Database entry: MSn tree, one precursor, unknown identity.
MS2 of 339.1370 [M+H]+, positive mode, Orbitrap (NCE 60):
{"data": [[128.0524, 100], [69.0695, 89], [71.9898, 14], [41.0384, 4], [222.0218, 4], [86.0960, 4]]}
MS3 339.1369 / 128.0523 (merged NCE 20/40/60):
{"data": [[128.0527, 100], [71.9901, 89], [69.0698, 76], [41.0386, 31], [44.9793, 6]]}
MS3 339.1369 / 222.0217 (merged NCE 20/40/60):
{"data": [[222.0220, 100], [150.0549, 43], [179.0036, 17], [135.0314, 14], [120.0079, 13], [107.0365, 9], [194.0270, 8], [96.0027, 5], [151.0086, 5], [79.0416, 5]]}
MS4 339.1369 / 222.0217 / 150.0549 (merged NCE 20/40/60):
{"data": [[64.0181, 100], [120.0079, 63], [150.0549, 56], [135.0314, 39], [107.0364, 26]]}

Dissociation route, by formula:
C16H23N2O4S+, minus C10H13NO4 gives C6H10NS+
C16H23N2O4S+, minus C6H15NO gives C10H8NO3S+, minus C2OS gives C8H8NO2+
{"formula": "C16H22N2O4S", "smiles": "COC(=O)c1cc(OC)c(OC)cc1NC(=S)N1CCCCC1"}
